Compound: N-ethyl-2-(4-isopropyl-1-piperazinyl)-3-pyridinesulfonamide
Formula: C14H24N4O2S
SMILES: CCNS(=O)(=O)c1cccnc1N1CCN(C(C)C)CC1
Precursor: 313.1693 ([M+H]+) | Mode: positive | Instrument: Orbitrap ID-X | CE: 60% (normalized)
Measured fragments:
Strong (over 30%): 119.0602
Medium (5 to 30%): 44.0495 68.0493 86.0963 95.0602 96.0442 107.0602 110.0599 121.0759 133.0759 135.0551 137.0708 145.0758 146.0711 151.0322 161.0946 167.0272 185.0378 228.0800
Weak (up to 5%): 56.0494
